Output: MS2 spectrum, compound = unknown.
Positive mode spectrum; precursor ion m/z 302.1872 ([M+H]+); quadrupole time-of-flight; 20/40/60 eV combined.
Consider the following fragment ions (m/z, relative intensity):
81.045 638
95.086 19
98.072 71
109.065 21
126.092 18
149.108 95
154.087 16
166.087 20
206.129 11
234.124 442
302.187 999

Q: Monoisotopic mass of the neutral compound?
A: 301.1790
Q: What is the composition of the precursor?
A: C17H24N3O2+
Q: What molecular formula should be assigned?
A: C17H23N3O2
Q: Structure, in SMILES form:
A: O=C1CC2(CCCC2)C(=O)N1Cc1ccn(C2CCCC2)n1
